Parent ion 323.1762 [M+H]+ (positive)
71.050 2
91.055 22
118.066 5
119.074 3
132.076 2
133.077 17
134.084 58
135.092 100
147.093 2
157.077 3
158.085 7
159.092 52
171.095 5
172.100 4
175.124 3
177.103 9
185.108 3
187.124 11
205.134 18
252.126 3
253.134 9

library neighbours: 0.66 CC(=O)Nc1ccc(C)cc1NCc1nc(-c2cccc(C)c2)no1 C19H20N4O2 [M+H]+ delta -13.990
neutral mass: 322.1681
candidate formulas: C20H22N2O2 (+2.5 ppm), C12H27ClN6S (-5.3 ppm), C13H27FN4S2 (+8.7 ppm); 27 CHNOPSFCl formulas within 10 ppm
formula: C20H22N2O2
fragments: 253.134 C16H17N2O+, 205.134 C12H17N2O+, 187.124 C12H15N2+, 159.092 C10H11N2+, 135.092 C8H11N2+, 134.084 C8H10N2+, 133.077 C8H9N2+, 91.055 C7H7+
diagnostic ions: 91.055 = benzyl/tropylium
smiles: c1cc(NC2CCOC2)cc2c1CCN2C(=O)Cc1ccccc1
instrument: Bruker timsTOF Pro 2
collision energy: 40 eV
ccs: 185.8
